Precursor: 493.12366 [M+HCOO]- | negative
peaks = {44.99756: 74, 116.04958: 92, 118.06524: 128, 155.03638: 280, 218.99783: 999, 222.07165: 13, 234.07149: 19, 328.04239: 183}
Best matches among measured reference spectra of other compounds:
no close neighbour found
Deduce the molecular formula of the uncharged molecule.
C25H21FN2O3S
Structure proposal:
O=C(CS(=O)(=O)c1cn(Cc2ccc(F)cc2)c2ccccc12)N1CCc2ccccc21
Instrument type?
Orbitrap ID-X
Energy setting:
60% (normalized)
